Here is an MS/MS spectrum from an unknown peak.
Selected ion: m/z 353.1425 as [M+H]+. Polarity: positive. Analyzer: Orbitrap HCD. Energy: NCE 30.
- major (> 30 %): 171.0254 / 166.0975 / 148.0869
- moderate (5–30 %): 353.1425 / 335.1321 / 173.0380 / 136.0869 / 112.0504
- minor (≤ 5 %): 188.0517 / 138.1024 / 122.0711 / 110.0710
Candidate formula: C16H18F2N4O3. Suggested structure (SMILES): COc1ccc(F)c(C(=O)NCC2CCC(c3n[nH]c(C)n3)O2)c1F. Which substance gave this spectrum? 2,6-difluoro-3-methoxy-N-{[(2R,5S)-5-(3-methyl-1H-1,2,4-triazol-5-yl)oxolan-2-yl]methyl}benzamide.
